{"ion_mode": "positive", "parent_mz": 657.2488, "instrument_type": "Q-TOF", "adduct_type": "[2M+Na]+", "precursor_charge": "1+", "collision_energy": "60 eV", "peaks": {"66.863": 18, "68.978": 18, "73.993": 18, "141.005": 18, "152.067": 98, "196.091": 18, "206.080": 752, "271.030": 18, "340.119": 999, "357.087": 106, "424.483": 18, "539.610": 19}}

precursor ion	C28H46N2NaO10S2+
formula	C14H23NO5S
rdbe	4
smiles	OC(=O)C1CCCN(C(=O)CCS(=O)(=O)C2CCCC2)C1
